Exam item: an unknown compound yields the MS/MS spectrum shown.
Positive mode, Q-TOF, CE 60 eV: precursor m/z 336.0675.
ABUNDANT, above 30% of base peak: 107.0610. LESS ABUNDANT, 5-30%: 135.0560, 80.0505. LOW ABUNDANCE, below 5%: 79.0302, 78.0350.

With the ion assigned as [M+H]+, the free molecule has mass 336.0675 - 1.0073 = 335.0602.
Mass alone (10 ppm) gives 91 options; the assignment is C16H15Cl2N3O, error +3.0 ppm, RDBE 10.
Formulas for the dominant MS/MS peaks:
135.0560 C7H7N2O+, loss of C9H9Cl2N
107.0610 C6H7N2+, loss of C10H9Cl2NO
80.0505 C5H6N+, loss of C11H10Cl2N2O
Structural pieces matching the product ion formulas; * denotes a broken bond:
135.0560 *C(=O)CCc1ncccn1
107.0610 *CCc1ncccn1
Spectrum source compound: O=C(CCc1ncccn1)N1CCc2c(Cl)cc(Cl)cc2C1, C16H15Cl2N3O.
